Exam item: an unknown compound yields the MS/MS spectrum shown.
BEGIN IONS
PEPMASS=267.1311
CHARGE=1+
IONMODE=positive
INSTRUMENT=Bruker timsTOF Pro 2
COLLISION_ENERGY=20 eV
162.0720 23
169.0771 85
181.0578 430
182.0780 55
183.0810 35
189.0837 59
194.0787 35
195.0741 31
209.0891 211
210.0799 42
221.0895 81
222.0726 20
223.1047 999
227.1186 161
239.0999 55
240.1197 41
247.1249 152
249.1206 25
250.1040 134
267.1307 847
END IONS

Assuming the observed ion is [M+H]+, M is 267.1311 - 1.0073 = 266.1238 Da.
Formula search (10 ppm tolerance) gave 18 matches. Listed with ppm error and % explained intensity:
C9H22N4OS2 +1.2 ppm, 70%
C14H16F2N2O +2.8 ppm, 87%
C8H18N4O6 +4.5 ppm, 63%
C7H13F3N8 +8.6 ppm, 67%
C9H19FN4O2S +9.6 ppm, 47%
m/z 247.1249 is explained by C14H16F2N2O as C14H16FN2O+; no subformula of C9H22N4OS2 matches it.
Result: C14H16F2N2O explains the most MS/MS signal at +2.8 ppm, RDBE 7.
So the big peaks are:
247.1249 C14H16FN2O+, loss of hydrogen fluoride (FH)
227.1186 C14H15N2O+, loss of F2H2
223.1047 C12H13F2N2+, loss of C2H4O
209.0891 C11H11F2N2+, loss of C3H6O
181.0578 C9H7F2N2+, loss of C5H10O
Formula C14H16F2N2O - structure CC1CN(c2cccc(C(F)F)c2C#N)CCCO1.
A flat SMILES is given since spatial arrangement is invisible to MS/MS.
